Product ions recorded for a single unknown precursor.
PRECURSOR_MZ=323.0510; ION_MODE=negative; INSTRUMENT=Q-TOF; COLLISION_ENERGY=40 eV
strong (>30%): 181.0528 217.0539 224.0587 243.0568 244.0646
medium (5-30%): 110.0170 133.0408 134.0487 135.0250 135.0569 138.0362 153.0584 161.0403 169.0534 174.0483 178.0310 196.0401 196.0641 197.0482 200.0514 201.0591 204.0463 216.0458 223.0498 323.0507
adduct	[M-H]-
formula	C14H13FN2O4S
smiles	COc1ccc(S(=O)(=O)Nc2cccc(C(N)=O)c2)c(F)c1
